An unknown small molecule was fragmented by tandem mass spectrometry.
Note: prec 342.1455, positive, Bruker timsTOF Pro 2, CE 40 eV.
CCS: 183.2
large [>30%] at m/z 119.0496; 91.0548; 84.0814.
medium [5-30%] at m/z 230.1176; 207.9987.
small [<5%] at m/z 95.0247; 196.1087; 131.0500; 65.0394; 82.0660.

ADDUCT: [M+H]+
FORMULA: C18H19N3O4
NAME: 1-[1-(2,3-dihydro-1-benzofuran-3-carbonyl)piperidin-4-yl]-1H-pyrazole-4-carboxylic acid
SMILES: O=C(O)c1cnn(C2CCN(C(=O)C3COc4ccccc43)CC2)c1
